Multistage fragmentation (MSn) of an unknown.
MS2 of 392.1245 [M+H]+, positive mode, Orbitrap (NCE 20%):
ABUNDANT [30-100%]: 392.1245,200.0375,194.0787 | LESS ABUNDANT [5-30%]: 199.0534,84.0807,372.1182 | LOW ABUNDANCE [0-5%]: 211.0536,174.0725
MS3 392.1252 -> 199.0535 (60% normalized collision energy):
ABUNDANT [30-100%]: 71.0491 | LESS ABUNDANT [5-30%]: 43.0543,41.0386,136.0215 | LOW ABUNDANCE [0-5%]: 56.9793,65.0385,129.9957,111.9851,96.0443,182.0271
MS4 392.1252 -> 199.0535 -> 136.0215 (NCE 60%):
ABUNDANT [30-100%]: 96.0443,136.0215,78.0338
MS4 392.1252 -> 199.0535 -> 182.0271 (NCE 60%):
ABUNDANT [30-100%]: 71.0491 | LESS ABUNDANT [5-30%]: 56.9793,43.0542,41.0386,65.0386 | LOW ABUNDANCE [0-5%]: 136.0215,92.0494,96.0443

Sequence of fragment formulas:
C16H21F3N3O3S+ -(C8H10F3NO)-> C8H11N2O2S+ -(CH5NO2)-> C7H6NS+
C16H21F3N3O3S+ -(C8H10F3NO)-> C8H11N2O2S+ -(H3N)-> C8H8NO2S+
1. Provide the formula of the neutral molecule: C16H20F3N3O3S
2. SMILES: O=C(NC1CCN(C(=O)CC(F)(F)F)CC1)c1csc(C2CCCO2)n1
